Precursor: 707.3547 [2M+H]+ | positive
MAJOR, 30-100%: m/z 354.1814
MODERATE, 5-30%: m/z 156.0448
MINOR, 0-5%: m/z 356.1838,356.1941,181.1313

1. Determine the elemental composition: C20H23N3O3
2. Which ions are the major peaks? 354.1814 C20H24N3O3+; 156.0448 C10H6NO+
3. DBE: 11
4. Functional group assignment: amide, benzene ring, pyridine, piperidine
5. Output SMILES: NC(=O)C1CCOC1C1CCN(C(=O)c2ccc3ncccc3c2)CC1
6. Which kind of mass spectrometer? Bruker timsTOF Pro 2
7. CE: 20/40/60 eV combined
8. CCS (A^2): 266.3
